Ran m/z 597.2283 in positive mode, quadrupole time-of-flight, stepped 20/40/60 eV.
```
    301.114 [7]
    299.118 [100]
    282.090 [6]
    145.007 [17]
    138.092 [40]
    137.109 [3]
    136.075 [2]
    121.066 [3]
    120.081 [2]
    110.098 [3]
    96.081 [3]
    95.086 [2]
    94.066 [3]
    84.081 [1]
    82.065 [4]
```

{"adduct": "[2M+H]+", "formula": "C12H18N4O3S", "groups": "lactam; sulfonamide; pyrazole", "smiles": "Cn1cc(S(=O)(=O)NC2CCC(=O)NC23CCC3)cn1", "name": "1-methyl-N-{6-oxo-5-azaspiro[3.5]nonan-9-yl}-1H-pyrazole-4-sulfonamide"}
